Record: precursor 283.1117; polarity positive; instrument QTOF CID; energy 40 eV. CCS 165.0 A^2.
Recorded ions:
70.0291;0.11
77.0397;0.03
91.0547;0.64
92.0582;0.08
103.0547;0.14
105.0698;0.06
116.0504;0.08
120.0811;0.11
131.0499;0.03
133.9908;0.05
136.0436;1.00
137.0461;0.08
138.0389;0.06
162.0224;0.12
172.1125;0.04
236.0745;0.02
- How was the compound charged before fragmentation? [M+H]+
- Suggest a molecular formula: C13H18N2O3S
- Give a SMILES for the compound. NCC(C(=O)N1CCS(=O)(=O)CC1)c1ccccc1
